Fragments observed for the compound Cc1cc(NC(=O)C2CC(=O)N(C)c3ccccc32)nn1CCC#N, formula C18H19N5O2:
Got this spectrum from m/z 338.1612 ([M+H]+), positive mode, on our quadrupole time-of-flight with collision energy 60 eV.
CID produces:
91.0545[20] C7H7+
98.0718[7] C4H8N3+
105.0703[7] C8H9+
115.0546[21] C9H7+
117.0576[79] C8H7N+
128.0498[9] C9H6N+
130.0657[16] C9H8N+
132.0811[100] C9H10N+
142.0655[11] C10H8N+
144.0811[9] C10H10N+
145.0527[27] C7H5N4+
160.0761[79] C10H10NO+
Collision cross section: 178.7
